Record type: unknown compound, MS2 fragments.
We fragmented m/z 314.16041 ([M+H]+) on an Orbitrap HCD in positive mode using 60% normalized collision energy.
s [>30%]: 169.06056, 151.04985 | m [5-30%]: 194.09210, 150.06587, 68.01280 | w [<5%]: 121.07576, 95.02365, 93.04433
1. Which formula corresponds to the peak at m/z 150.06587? C7H8N3O+
2. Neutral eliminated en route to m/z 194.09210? C7H8N2
3. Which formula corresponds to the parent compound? C16H19N5O2
4. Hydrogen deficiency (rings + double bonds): 10
5. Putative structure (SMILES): O=C(c1cc2n(n1)CCCO2)N1CCN(c2ccccn2)CC1
